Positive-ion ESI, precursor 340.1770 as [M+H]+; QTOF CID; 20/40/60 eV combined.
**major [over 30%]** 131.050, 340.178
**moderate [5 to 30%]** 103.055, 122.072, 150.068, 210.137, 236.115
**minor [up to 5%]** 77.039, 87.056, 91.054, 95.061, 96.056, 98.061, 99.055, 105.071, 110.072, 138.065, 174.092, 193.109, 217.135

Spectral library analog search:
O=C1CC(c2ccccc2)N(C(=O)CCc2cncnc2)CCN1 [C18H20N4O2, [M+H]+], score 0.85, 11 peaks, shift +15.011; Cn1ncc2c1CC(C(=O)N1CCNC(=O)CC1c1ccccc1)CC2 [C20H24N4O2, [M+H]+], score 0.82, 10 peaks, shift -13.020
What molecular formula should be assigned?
C18H21N5O2
Main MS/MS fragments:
236.115 C10H14N5O2+; 210.137 C9H16N5O+; 131.050 C9H7O+; 122.072 C6H8N3+; 103.055 C8H7+
Q: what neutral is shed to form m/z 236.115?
C8H8
Any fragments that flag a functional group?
77.039 = phenyl
Compound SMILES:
O=C1CC(c2ccccc2)N(C(=O)C2CCc3nncn3C2)CCN1
